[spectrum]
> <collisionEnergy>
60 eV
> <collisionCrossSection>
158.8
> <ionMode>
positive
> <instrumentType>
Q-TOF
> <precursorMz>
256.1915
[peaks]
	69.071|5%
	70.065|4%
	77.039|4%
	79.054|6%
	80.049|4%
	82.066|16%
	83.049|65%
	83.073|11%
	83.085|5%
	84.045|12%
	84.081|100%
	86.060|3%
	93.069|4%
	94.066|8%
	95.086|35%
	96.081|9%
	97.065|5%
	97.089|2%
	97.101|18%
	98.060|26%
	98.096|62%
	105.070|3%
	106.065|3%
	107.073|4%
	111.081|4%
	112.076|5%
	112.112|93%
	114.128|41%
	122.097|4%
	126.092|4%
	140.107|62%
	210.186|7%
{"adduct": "[M+H]+", "formula": "C14H25NO3", "smiles": "CCC1CCCN(C(=O)CC(C)(C)CC(=O)O)C1"}
